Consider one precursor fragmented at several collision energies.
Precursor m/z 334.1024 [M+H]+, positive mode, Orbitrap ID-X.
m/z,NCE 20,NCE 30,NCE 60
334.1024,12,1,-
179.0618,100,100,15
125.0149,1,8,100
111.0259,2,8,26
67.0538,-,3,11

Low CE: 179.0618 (C11H12Cl+) most intense. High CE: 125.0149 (C7H6Cl+) most intense.
1. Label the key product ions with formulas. 179.0618 C11H12Cl+, 125.0149 C7H6Cl+, 111.0259 C6H7S+, 67.0538 C5H7+
2. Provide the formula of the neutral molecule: C18H20ClNOS
3. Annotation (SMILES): O=C(NCCc1ccsc1)C1(c2ccc(Cl)cc2)CCCC1
